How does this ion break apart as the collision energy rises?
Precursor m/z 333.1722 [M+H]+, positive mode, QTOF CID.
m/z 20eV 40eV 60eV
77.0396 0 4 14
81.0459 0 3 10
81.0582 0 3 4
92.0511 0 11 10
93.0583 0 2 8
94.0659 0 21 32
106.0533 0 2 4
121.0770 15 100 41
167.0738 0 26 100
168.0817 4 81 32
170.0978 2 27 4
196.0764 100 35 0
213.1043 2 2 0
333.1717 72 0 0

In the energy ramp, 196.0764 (C13H10NO+) starts as the base peak and 167.0738 (C12H9N+) ends as it.
Question: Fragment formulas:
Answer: 196.0764 C13H10NO+; 170.0978 C12H12N+; 168.0817 C12H10N+; 167.0738 C12H9N+; 121.0770 C7H9N2+; 94.0659 C6H8N+; 92.0511 C6H6N+; 81.0459 C4H5N2+
Question: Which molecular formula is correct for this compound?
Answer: C20H20N4O
Question: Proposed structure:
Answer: O=C(NC1CCc2[nH]ncc2C1)c1cccc(Nc2ccccc2)c1
Question: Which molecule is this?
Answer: 3-(phenylamino)-N-(4,5,6,7-tetrahydro-1H-indazol-5-yl)benzamide
